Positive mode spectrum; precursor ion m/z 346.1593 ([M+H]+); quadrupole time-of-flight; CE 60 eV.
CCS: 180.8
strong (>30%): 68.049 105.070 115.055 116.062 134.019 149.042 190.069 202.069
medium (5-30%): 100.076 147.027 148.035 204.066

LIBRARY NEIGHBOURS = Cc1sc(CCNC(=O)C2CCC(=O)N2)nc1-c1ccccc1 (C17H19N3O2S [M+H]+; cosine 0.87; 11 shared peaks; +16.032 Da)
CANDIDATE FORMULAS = C15H21F6NO (-2.1 ppm), C18H23N3O2S (+2.7 ppm), C13H29FNO4PS (-5.4 ppm), C15H27N3O2S2 (-7.1 ppm), C19H24NO3P (+7.7 ppm); 59 CHNOPSFCl formulas within 10 ppm
FORMULA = C18H23N3O2S
PRECURSOR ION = C18H24N3O2S+
FRAGMENTS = 202.069 C12H12NS+; 190.069 C11H12NS+; 68.049 C4H6N+
GROUPS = amide, methoxy, secondary amine, benzene ring, pyrrolidine, thiazole
SMILES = COC1CNC(C(=O)NCCc2nc(-c3ccccc3)c(C)s2)C1
